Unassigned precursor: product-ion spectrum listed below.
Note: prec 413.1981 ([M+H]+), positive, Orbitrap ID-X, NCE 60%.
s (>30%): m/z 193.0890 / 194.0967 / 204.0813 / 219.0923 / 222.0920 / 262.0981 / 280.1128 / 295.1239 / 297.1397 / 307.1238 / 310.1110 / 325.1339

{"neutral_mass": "412.1899", "precursor_ion": "C25H25N4O2+", "fragments": "325.1339 C22H17N2O+; 310.1110 C21H14N2O+; 297.1397 C21H17N2+; 295.1239 C21H15N2+; 219.0923 C15H11N2+; 204.0813 C15H10N+; 194.0967 C14H12N+; 193.0890 C14H11N+", "formula": "C25H24N4O2", "rdbe": "16", "groups": "amide; phenol; tertiary amine; benzene ring; indole", "smiles": "CN(C)Cc1cccc(N=C(c2ccccc2)c2c(O)[nH]c3cc(C(N)=O)ccc23)c1"}
